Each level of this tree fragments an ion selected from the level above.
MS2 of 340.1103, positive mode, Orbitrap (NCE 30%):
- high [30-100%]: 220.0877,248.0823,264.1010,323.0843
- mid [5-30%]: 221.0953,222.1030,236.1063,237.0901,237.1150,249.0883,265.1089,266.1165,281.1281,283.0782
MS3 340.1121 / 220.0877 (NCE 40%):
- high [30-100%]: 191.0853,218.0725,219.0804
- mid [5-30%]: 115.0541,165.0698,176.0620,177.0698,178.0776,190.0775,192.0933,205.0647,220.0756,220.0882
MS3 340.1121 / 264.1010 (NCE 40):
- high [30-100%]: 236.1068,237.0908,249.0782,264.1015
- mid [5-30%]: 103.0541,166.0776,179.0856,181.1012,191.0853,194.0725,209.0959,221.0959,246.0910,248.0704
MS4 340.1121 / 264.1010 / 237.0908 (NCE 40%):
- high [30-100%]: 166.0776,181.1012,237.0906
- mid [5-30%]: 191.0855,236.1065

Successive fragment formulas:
C18H18N3O2S+, minus CH4N2S gives C17H14NO2+, minus CHN gives C16H13O2+
{"adduct": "[M+H]+", "formula": "C18H17N3O2S", "smiles": "COc1cc2c(-c3ccccc3)c(C)oc2cc1C=NNC(N)=S"}
